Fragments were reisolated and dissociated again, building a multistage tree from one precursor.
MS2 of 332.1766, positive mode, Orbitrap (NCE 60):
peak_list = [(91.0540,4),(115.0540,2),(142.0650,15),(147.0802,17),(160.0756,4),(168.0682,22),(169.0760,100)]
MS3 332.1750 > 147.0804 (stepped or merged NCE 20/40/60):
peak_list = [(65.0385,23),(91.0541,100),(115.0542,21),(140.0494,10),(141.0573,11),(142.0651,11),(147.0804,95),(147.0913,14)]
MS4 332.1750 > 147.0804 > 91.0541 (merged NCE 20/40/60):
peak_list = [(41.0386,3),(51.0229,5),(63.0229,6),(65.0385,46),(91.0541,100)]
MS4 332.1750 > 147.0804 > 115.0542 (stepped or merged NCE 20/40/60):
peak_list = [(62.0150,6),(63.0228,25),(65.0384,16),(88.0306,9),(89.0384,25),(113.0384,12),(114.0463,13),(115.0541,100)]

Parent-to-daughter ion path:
C21H22N3O+ -(C11H11N3)-> C10H11O+ -(C3H4O)-> C7H7+
C21H22N3O+ -(C11H11N3)-> C10H11O+ -(CH4O)-> C9H7+
1. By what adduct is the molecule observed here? [M+H]+
2. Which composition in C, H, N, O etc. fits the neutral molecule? C21H21N3O
3. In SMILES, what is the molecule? CCCc1ccc(C(=O)NCc2cccnc2-c2ccncc2)cc1
